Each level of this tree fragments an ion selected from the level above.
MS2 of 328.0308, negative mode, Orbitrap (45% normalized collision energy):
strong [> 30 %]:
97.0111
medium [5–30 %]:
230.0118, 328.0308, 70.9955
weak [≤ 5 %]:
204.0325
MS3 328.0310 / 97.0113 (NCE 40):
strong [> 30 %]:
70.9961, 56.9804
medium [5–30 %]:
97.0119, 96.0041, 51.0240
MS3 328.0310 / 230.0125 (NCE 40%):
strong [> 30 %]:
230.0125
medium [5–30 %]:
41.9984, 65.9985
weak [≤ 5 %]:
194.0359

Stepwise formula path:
C16H11ClN3OS-, minus C11H6ClN3O gives C5H5S-
C16H11ClN3OS-, minus C5H6S gives C11H5ClN3O-
1. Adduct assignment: [M-H]-
2. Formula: C16H12ClN3OS
3. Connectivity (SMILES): Cc1ccsc1C(=O)Nc1cnc(-c2ccc(Cl)cc2)nc1
